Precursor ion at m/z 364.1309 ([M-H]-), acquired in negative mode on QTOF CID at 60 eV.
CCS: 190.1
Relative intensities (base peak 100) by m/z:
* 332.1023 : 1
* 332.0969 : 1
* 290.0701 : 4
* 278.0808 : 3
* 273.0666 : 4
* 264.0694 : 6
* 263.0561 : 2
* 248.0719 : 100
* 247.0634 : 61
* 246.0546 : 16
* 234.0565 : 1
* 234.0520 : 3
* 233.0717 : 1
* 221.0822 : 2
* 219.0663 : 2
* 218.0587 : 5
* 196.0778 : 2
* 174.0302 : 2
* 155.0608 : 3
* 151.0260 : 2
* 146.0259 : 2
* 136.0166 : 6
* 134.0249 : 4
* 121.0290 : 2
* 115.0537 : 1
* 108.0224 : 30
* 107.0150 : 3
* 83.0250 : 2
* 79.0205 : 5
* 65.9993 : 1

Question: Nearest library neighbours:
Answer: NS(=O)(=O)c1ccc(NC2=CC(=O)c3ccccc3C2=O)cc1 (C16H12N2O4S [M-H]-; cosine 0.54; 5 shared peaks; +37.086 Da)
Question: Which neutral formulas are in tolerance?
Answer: C20H19N3O4 (+1.7 ppm), C15H19F4N3O3 (+5.3 ppm), C13H24N3O7P (+8.2 ppm); 86 CHNOPSFCl formulas within 10 ppm
Question: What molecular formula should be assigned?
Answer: C20H19N3O4
Question: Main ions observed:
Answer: 248.0719 C16H10NO2-; 247.0634 C16H9NO2-; 246.0546 C16H8NO2-; 136.0166 C5H2N3O2-; 108.0224 C4H2N3O-
Question: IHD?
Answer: 13
Question: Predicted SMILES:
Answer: COc1ccc(O)cc1C(=O)N1Cc2ccccc2CC1c1nnc(C)o1
